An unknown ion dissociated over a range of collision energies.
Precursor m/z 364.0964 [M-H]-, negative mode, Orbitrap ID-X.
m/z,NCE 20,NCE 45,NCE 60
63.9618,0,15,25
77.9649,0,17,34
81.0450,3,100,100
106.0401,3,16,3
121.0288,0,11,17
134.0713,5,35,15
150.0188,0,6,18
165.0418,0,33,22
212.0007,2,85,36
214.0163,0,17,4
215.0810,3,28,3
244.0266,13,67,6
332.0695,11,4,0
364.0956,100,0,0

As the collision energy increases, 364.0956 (C16H18N3O5S-) gives way to 81.0450 (C4H5N2-) as the dominant ion.
formula	C16H19N3O5S
smiles	COC(=O)c1ccc(OC)c(S(=O)(=O)NC2CCn3nccc3C2)c1
